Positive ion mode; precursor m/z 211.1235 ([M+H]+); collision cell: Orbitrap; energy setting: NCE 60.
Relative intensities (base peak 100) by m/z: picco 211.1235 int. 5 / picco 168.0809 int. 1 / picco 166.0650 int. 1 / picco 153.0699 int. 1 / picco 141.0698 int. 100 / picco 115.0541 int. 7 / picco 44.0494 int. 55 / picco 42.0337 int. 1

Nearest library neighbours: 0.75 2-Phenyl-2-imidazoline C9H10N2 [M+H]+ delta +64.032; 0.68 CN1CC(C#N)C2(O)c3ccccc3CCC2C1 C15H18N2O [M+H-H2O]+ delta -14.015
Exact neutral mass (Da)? 210.1157
Formula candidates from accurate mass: C14H14N2 (+2.5 ppm), C11H15FN2O (-2.9 ppm)
Deduce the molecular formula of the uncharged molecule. C14H14N2
Fragment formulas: 141.0698 C11H9+, 44.0494 C2H6N+
Classification: Benzenoids / Naphthalenes
Compound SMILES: c1ccc2c(CC3=NCCN3)cccc2c1
Which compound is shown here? naphazoline
